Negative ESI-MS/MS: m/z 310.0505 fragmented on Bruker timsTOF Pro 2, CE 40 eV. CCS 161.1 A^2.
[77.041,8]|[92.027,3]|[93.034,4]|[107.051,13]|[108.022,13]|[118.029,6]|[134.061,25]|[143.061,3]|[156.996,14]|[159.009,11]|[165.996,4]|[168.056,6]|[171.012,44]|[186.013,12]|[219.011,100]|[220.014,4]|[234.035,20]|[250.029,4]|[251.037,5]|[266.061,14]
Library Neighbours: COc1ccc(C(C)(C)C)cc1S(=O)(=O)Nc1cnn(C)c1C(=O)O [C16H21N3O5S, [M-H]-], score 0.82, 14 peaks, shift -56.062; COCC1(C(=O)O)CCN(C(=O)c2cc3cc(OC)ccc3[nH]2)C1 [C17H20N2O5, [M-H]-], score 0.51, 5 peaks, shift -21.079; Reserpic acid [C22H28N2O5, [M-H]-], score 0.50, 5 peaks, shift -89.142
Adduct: [M-H]-
Candidate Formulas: C8H9F4N7S (+0.5 ppm), C12H13N3O5S (+0.6 ppm), C11H11FN5O3P (-1.9 ppm), C8H15ClN5O4P (+8.9 ppm), C11H14N5O2PS (-9.0 ppm); 69 CHNOPSFCl formulas within 10 ppm
Formula: C12H13N3O5S
Fragments: 266.061 C11H12N3O3S-, 234.035 C10H8N3O2S-, 171.012 C7H7O3S-, 156.996 C6H5O3S-, 108.022 C4H2N3O-
Groups: carboxylic acid, methoxy, sulfonamide, benzene ring, pyrazole
Smiles: O=C(O)c1c(NS(=O)(=O)c2ccccc2OC)cnn1C
